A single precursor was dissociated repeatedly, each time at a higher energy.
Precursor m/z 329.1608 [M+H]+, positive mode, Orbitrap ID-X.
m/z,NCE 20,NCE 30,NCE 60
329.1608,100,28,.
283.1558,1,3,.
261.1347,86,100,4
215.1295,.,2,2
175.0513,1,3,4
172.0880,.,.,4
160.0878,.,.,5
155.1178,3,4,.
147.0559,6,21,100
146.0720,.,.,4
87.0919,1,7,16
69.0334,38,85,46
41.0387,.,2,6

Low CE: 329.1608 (C17H21N4O3+) most intense. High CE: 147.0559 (C8H7N2O+) most intense.
Formula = C17H20N4O3
Smiles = O=C1CC(C(=O)N2CCN(C(=O)C3CC3)CC2)c2cccnc2N1
